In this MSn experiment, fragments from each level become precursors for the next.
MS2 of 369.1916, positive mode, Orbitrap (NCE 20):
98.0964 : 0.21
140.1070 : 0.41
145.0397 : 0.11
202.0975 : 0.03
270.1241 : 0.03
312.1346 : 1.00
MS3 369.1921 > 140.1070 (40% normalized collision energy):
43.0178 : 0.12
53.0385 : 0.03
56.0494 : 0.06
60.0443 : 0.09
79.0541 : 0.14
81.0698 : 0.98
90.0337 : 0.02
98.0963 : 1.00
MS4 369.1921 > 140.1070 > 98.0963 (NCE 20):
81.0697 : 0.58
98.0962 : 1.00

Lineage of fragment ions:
C20H25N4O3+ -(C12H11N3O2)-> C8H14NO+ -(C2H2O)-> C6H12N+
ADDUCT: [M+H]+
FORMULA: C20H24N4O3
SMILES: CC(=O)NC(c1nc(-c2ccc(C(=O)NC3CC3)cc2)no1)C1CCCC1
